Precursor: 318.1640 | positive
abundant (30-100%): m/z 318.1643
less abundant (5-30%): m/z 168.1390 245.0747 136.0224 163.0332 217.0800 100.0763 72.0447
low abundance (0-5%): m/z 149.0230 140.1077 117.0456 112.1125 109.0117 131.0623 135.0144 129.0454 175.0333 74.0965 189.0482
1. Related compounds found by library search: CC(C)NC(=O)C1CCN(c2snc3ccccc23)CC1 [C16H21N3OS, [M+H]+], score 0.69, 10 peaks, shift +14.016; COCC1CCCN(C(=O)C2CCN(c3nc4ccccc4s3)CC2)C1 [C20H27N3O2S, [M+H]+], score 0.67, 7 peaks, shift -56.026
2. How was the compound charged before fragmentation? [M+H]+
3. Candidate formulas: C13H26ClF2NO3 (-0.6 ppm), C17H23N3OS (+1.7 ppm), C11H26Cl2FN5 (+5.7 ppm), C9H19F4N7O (-6.3 ppm); 30 CHNOPSFCl formulas within 10 ppm
4. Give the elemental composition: C17H23N3OS
5. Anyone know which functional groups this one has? amide; benzene ring; piperidine
6. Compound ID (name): 1-(2,1-benzothiazol-3-yl)-N,N-diethylpiperidine-4-carboxamide
7. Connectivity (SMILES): CCN(CC)C(=O)C1CCN(c2snc3ccccc23)CC1
8. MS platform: Bruker timsTOF Pro 2
9. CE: stepped 20/40/60 eV
10. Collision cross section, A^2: 175.8
